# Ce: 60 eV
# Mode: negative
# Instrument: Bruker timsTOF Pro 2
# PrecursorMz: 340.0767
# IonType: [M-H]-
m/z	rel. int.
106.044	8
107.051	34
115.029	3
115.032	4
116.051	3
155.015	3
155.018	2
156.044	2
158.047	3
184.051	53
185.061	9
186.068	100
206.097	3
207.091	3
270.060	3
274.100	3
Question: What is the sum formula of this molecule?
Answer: C17H15N3O3S
Question: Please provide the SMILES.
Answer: Cc1cccc(S(=O)(=O)Nc2cccc(-c3ccc(=O)[nH]n3)c2)c1
